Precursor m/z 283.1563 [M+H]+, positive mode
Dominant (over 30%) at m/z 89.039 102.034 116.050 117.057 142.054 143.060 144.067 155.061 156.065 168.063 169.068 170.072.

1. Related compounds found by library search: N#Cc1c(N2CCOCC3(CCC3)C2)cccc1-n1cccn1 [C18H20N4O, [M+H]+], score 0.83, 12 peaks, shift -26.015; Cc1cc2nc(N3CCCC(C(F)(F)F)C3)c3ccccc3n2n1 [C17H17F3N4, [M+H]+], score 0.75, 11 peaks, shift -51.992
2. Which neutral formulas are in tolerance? C13H19FN4O2 (-0.6 ppm), C13H27FOS2 (+1.0 ppm), C16H18N4O (+3.4 ppm), C12H26O5S (-3.8 ppm), C11H18F4N4 (+8.0 ppm); 20 CHNOPSFCl formulas within 10 ppm
3. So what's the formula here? C16H18N4O
4. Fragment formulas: 170.072 C10H8N3+, 143.060 C9H7N2+, 142.054 C9H6N2+
5. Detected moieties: aniline nitrogen; nitrile; benzene ring; pyrazole
6. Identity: 2-(6-methyl-1,4-oxazepan-4-yl)-6-(1H-pyrazol-1-yl)benzonitrile
7. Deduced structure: CC1COCCN(c2cccc(-n3cccn3)c2C#N)C1
8. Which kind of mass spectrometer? Bruker timsTOF Pro 2
9. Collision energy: 60 eV
